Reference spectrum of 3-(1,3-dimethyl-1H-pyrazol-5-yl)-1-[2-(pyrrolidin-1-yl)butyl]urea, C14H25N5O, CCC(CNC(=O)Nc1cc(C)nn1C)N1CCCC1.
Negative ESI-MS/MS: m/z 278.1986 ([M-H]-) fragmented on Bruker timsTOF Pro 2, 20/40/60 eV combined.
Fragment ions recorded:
LARGE: [110.0723	95.0487]
MEDIUM: [278.1995]
SMALL: [108.0564]
CCS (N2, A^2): 176.5
